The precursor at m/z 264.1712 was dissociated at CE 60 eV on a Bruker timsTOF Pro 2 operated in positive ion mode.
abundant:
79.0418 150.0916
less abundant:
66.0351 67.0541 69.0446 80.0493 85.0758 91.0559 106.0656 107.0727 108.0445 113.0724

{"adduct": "[M+H]+", "formula": "C14H21N3O2", "groups": "amide; lactam; piperazine", "smiles": "CC(C)Cc1c[nH]c(C(=O)N2CCN(C)C(=O)C2)c1"}
